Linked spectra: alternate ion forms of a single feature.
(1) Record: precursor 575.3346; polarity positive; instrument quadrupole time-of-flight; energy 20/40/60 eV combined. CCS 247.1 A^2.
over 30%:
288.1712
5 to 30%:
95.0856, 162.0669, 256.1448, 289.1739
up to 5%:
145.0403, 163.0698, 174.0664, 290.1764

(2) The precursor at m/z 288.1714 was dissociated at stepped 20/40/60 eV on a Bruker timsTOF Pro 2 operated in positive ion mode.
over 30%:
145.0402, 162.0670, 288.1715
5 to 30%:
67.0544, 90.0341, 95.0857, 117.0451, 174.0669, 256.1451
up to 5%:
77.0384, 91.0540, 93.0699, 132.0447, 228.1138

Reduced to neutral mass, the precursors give 287.1637 from 575.3346 as [2M+H]+; 287.1641 from 288.1714 as [M+H]+.
Neutral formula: C16H21N3O2
Determine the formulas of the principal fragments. from the [M+H]+ precursor, 256.1451 C15H18N3O+; 162.0670 C8H8N3O+; 145.0402 C8H5N2O+; 95.0857 C7H11+; 67.0544 C5H7+
Give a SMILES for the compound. COCCC1(CNc2nc3ccccc3c(=O)[nH]2)CCC1
